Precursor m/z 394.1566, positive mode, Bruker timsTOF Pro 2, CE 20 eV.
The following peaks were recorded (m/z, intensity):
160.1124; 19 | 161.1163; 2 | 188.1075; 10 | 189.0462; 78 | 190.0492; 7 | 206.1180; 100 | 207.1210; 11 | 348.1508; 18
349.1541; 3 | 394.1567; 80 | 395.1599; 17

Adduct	[M+H]+
Formula	C22H20FN3O3
Smiles	O=C(c1c[nH]nc1-c1ccc(F)cc1)N1CCC(C(=O)O)(c2ccccc2)CC1
